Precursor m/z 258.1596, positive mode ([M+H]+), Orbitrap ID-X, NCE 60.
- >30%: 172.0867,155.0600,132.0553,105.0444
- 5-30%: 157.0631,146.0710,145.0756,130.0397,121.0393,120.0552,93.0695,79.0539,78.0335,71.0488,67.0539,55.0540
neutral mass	257.1528
formula	C15H19N3O
rdbe	8
groups	aniline nitrogen; nitrile; pyridine; pyrrolidine
smiles	N#Cc1cccnc1N1CCCC1C1CCCOC1
